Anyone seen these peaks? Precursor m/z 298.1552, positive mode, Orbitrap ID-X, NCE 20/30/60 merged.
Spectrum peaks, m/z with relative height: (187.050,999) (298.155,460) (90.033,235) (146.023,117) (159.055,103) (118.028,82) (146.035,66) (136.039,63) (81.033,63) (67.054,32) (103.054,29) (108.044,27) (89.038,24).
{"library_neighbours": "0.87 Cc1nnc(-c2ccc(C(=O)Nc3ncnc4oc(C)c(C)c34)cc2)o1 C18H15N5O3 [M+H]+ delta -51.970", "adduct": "[M+H]+", "neutral_mass": "297.1477", "formula": "C17H19N3O2", "precursor_ion": "C17H20N3O2+", "fragments": "187.050 C10H7N2O2+; 159.055 C9H7N2O+; 118.028 C7H4NO+; 90.033 C6H4N+; 81.033 C5H5O+; 67.054 C5H7+", "groups": "amide; benzene ring; pyrrolidine", "smiles": "Cc1nnc(-c2ccc(C(=O)N3CCC(C4CC4)C3)cc2)o1"}
